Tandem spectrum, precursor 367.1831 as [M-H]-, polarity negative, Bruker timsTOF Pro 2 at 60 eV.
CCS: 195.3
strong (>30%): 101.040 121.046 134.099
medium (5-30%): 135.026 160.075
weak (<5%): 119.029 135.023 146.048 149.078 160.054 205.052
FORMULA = C22H25FN2O2
SMILES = Cc1cc(C)c(NC(=O)CNC(=O)C2(c3cccc(F)c3)CCC2)c(C)c1
